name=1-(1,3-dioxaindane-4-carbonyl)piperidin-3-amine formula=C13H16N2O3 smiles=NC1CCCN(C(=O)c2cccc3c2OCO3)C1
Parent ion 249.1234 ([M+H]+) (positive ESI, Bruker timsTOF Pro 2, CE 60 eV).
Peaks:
LARGE [above 30% of base peak]: [149.0241]
MEDIUM [5-30%]: [91.0188,93.0341,121.0294]
SMALL [below 5%]: [65.0396,77.0395,119.0139]
CCS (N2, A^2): 157.3
